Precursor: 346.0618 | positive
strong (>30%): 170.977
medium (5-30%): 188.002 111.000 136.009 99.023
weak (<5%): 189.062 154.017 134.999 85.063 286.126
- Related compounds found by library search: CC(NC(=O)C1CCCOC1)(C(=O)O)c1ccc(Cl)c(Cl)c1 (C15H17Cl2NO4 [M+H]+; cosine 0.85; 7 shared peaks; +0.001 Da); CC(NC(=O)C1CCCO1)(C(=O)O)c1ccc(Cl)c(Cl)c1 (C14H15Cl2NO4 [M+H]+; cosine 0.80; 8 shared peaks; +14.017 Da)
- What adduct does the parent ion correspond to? [M+H]+
- Neutral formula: C15H17Cl2NO4
- Which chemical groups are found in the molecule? carboxylic acid; amide; benzene ring; aryl chloride
- Predicted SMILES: CC1CC(C(=O)NC(C)(C(=O)O)c2ccc(Cl)c(Cl)c2)CO1
- So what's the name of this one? 2-(3,4-dichlorophenyl)-2-[(5-methyloxolan-3-yl)formamido]propanoic acid
- Which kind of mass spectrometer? Bruker timsTOF Pro 2
- Which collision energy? 60 eV
- Collision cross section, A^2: 177.5
